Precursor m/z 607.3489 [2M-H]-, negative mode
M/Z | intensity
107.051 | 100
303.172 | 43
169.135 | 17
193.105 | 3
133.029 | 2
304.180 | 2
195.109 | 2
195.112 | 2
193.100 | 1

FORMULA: C17H24N2O3
PRECURSOR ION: C34H47N4O6-
NAME: N-[2-(2-cyclopentylacetamido)ethyl]-2-(3-hydroxyphenyl)acetamide
SMILES: C(=O)(Cc1cccc(O)c1)NCCNC(=O)CC1CCCC1
INSTRUMENT: Bruker timsTOF Pro 2
COLLISION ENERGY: 60 eV
CCS: 241.1
